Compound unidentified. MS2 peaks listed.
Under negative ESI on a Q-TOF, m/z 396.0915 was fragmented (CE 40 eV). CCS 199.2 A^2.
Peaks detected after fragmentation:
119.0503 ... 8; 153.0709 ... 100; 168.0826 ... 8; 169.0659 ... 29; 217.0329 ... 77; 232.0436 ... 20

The [M-H]- assignment implies a neutral mass of 396.0915 + 1.0073 = 397.0988 Da.
10 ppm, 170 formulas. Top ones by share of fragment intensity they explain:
C19H13F2N5O3 +0.3 ppm, 100%
C14H19N7O3S2 -0.8 ppm, 100%
C21H19NO5S +1.0 ppm, 100%
C13H15N7O8 +1.4 ppm, 100%
Candidates C21H19NO5S and C13H15N7O8 explain the spectrum equally; C21H19NO5S is correct (+1.0 ppm, RDBE 13).
Going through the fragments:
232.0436 C12H10NO2S-, loss of C9H8O3
217.0329 C12H9O2S-, loss of C9H9NO3
153.0709 C12H9-, loss of C9H9NO5S
119.0503 C8H7O-, loss of C13H11NO4S
Which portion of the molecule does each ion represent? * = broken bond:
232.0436 *NS(=O)(=O)c1ccc(-c2ccccc2)cc1
217.0329 *S(=O)(=O)c1ccc(-c2ccccc2)cc1
153.0709 *c1ccc(-c2ccccc2)cc1
119.0503 *C(*)Cc1ccc(O)cc1
Hence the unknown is O=C(O)C(Cc1ccc(O)cc1)NS(=O)(=O)c1ccc(-c2ccccc2)cc1, corresponding to C21H19NO5S.
